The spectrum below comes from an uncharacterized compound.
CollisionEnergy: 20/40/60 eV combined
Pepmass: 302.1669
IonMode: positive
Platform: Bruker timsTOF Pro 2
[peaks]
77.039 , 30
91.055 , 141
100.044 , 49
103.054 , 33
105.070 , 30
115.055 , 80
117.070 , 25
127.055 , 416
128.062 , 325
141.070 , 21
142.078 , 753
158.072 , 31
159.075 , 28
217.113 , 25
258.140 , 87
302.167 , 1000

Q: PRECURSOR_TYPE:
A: [M+H]+
Q: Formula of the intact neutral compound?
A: C17H20FN3O
Q: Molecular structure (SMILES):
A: CCc1ncnc(NCC2(c3ccccc3)CC(O)C2)c1F
